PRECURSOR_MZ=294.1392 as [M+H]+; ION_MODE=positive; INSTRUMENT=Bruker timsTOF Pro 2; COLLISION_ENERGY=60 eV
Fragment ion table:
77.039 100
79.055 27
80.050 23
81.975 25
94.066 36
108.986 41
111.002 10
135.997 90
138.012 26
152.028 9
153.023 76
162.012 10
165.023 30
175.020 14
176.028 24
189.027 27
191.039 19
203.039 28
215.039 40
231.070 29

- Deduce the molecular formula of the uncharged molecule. C13H19N5OS
- SMILES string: CN(C)CC1(O)CCCN(c2ncnc3scnc23)C1
